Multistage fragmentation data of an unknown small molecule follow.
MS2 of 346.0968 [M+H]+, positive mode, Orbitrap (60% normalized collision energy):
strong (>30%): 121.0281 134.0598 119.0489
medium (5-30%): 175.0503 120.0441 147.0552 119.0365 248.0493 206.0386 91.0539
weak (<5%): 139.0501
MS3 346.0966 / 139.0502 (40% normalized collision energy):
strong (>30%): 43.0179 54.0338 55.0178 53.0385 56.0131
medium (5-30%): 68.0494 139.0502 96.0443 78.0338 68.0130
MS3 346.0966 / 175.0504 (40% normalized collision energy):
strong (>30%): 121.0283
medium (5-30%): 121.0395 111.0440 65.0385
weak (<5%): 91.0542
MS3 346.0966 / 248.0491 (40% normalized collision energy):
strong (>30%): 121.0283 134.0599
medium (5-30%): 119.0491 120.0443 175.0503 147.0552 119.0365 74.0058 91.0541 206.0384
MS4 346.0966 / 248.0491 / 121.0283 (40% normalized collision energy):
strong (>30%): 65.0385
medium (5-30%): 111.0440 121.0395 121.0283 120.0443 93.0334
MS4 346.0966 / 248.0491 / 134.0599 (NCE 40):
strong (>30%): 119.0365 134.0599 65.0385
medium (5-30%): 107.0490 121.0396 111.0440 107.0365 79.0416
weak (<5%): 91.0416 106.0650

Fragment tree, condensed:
C15H16N5O3S+, minus C9H9N3OS gives C6H7N2O2+
C15H16N5O3S+, minus C4H6N2O gives C11H10N3O2S+
- Empirical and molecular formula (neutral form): C15H15N5O3S
- Identify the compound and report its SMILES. Cc1cc(NC(=O)CSc2nnc(-c3ccc(O)cc3)n2C)no1
